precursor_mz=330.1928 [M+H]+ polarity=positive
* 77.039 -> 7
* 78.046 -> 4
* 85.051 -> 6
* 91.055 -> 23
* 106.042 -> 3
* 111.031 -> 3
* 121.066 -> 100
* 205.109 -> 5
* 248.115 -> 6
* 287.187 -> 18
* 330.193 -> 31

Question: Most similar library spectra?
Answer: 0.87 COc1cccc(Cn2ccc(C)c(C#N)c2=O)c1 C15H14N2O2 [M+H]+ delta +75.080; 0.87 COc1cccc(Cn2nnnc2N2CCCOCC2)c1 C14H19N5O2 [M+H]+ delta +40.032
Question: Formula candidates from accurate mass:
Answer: C17H23N5O2 (+1.1 ppm), C13H28FNO7 (+1.6 ppm), C14H27N5O2S (-9.2 ppm); 27 CHNOPSFCl formulas within 10 ppm
Question: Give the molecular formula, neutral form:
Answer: C17H23N5O2
Question: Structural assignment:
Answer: COc1cccc(CNC(=O)Nc2ncn(C3CCCCC3)n2)c1
Question: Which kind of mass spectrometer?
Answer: Bruker timsTOF Pro 2
Question: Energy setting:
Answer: 20/40/60 eV combined
Question: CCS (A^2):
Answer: 186.7
